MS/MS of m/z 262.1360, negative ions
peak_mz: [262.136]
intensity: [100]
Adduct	[M-H]-
Neutral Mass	263.1434
Candidate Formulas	C14H18FN3O (-0.4 ppm), C17H17N3 (+3.9 ppm), C9H18F5N3 (+4.5 ppm), C11H19F2N3O2 (-4.8 ppm); 5 CHNOPSFCl formulas within 5 ppm
Formula	C14H18FN3O
Smiles	O=C(Nc1ccc(F)nc1)N1CC2CCCC(C2)C1
Instrument	Orbitrap ID-X
Collision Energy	20% (normalized)
